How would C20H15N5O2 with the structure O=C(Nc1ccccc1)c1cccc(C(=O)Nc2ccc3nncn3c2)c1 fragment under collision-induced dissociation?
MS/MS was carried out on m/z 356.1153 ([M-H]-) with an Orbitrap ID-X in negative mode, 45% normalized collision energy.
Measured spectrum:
M/Z	rel_int
41.9984	0.12
65.0143	0.04
91.0302	0.07
108.0205	0.04
116.0256	0.05
132.0445	0.10
133.0522	0.25
159.0316	1.00
194.0728	0.10
195.0567	0.05
196.0773	0.21
210.0679	0.03
235.0633	0.05
237.0791	0.23
356.1172	0.15
